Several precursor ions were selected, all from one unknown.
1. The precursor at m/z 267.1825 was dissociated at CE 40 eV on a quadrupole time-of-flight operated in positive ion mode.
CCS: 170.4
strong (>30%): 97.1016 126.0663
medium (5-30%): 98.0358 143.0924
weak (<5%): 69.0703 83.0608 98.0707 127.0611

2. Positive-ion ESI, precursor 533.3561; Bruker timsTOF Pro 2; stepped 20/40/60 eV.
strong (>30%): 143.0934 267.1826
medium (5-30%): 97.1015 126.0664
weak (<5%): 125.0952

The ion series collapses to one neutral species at 266.1752 from 267.1825 as [M+H]+; 266.1744 from 533.3561 as [2M+H]+.
Molecular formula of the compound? C13H22N4O2
Identify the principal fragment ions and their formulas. from the [M+H]+ precursor, 143.0924 C5H11N4O+; 126.0663 C5H8N3O+; 98.0358 C3H4N3O+; 97.1016 C7H13+; 69.0703 C5H9+
Translate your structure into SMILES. O=C(NCCCc1nc(=O)[nH][nH]1)C1CCCCCC1
Name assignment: N-[3-(5-oxo-2,5-dihydro-1H-1,2,4-triazol-3-yl)propyl]cycloheptanecarboxamide
